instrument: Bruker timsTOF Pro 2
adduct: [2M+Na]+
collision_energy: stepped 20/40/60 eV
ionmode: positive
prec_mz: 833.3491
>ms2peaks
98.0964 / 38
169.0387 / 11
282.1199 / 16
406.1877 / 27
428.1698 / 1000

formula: C22H23N5O3
groups: amide, benzene ring, pyridine
smiles: O=C(NCC(=O)N1CCCCCC1c1noc(-c2ccccc2)n1)c1cccnc1
